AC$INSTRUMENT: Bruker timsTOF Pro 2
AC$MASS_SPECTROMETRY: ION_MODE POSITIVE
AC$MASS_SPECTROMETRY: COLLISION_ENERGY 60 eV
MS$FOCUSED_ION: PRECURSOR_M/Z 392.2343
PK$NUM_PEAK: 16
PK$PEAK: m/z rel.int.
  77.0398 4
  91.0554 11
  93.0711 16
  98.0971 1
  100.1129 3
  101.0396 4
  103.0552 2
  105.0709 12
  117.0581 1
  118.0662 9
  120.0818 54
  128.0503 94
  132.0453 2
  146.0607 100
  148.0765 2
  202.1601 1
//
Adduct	[M+H]+
Formula	C24H29N3O2
Smiles	CC1CCN(Cc2ccccc2CNC(=O)C2CC(=O)Nc3ccccc32)CC1
